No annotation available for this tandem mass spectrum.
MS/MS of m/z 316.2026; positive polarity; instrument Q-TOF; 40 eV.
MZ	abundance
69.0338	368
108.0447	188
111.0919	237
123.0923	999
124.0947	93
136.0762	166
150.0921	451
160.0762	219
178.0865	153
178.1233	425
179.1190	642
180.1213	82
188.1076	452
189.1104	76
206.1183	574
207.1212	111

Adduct [M+H]+ -> M = 316.2026 - 1.0073 = 315.1953 Da
18 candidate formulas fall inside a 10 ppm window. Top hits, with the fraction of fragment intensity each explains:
C15H26FN3O3 -1.6 ppm, 68%
C18H25N3O2 +2.1 ppm, 93%
C13H26ClN7 +4.8 ppm, 86%
C11H22FN9O +6.9 ppm, 80%
C15H29N3O2S -8.6 ppm, 69%
We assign C18H25N3O2, which fits the MS/MS peaks best (+2.1 ppm; RDBE = 8).
Top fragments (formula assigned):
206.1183 C12H16NO2+, loss of C6H10N2
188.1076 C12H14NO+, loss of C6H12N2O
179.1190 C10H15N2O+, loss of C8H11NO
178.1233 C11H16NO+, loss of C7H10N2O
160.0762 C10H10NO+, loss of C8H16N2O
150.0921 C9H12NO+, loss of C9H14N2O
123.0923 C7H11N2+, loss of C11H15NO2
111.0919 C6H11N2+, loss of C12H15NO2
69.0338 C4H5O+, loss of C14H21N3O
Each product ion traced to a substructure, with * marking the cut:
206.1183 *CC(C)C(=O)Nc1ccc(OCC)cc1
179.1190 *C(=O)C(C)Cn1nc(C)c(C)c1C
160.0762 *CC(C)C(=O)Nc1ccc(*)cc1
150.0921 *c1ccc(NC(=O)C(*)C)cc1
Confirmed: c1cc(OCC)ccc1NC(=O)C(C)Cn1nc(C)c(C)c1C (C18H25N3O2).
